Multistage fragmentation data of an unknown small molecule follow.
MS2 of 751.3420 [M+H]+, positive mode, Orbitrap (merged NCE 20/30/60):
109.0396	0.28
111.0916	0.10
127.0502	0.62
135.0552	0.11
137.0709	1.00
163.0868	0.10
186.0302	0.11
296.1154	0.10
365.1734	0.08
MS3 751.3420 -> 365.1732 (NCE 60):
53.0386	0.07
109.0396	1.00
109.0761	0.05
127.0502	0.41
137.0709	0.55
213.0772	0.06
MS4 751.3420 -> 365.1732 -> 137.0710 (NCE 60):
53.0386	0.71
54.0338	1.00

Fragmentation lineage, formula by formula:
C37H43N12O6+ -(C18H22N6O4)-> C19H21N6O2+ -(C12H12N4O)-> C7H9N2O+
Neutral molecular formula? C37H42N12O6. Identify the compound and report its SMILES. CCn1nc(C)cc1C(=O)Nc1nc2cc(C(N)=O)ccc2n1CC=CCn1c(NC(=O)c2cc(C)nn2CC)nc2cc(C(N)=O)cc(OCCCO)c21. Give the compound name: STING agonist-3.
